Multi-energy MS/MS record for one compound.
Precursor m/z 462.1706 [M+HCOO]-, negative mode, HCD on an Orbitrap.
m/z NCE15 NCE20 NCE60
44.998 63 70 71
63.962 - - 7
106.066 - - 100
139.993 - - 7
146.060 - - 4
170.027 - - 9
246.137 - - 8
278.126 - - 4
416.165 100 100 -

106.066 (C7H8N-) becomes the base peak at high energy, while 416.165 (C21H26N3O4S-) holds that role at low energy.
formula: C21H27N3O4S
smiles: CC1CN(CCNC(=O)c2cccc(S(=O)(=O)N(C)c3ccccc3)c2)CCO1
